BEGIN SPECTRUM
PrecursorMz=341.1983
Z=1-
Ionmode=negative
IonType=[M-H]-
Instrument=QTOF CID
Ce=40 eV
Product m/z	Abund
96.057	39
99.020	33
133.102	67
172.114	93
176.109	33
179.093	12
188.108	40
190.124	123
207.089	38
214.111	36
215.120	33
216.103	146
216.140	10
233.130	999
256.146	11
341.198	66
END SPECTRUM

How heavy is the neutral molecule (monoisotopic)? 342.2056
Report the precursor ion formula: C19H25N4O2-
Identify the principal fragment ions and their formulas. 233.130 C13H17N2O2-; 216.103 C13H14NO2-; 207.089 C9H11N4O2-; 190.124 C12H16NO-; 188.108 C12H14NO-; 172.114 C12H14N-; 133.102 C10H13-; 96.057 C4H6N3-
Can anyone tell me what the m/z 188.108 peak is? C12H14NO-
The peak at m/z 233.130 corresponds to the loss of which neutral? C6H8N2
MolecularFormula: C19H26N4O2
Ring/double-bond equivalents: 9
Which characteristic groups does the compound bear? amide; benzene ring; imidazole
Suggested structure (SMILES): CCn1ccnc1CNC(=O)CNC(=O)c1ccc(C(C)(C)C)cc1
